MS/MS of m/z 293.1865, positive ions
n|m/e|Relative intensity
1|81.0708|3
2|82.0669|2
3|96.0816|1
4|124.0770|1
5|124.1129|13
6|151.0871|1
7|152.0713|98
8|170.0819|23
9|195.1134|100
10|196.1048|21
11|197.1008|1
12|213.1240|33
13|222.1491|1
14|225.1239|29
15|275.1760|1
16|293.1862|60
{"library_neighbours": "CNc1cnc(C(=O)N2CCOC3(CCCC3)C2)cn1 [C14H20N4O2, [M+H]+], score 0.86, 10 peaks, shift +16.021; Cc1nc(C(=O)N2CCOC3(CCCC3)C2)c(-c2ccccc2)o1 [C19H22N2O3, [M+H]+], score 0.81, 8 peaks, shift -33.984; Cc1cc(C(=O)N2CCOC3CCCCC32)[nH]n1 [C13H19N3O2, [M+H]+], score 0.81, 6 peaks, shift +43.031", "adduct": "[M+H]+", "neutral_mass": "292.1787", "formula": "C16H24N2O3", "precursor_ion": "C16H25N2O3+", "fragments": "213.1240 C10H17N2O3+, 195.1134 C10H15N2O2+, 152.0713 C8H10NO2+", "smiles": "Cc1oc(C(C)C)nc1C(=O)N1CCOC(C2CCC2)C1", "name": "2-cyclobutyl-4-[5-methyl-2-(propan-2-yl)-1,3-oxazole-4-carbonyl]morpholine", "instrument": "Bruker timsTOF Pro 2", "collision_energy": "20 eV", "ccs": "174.4"}
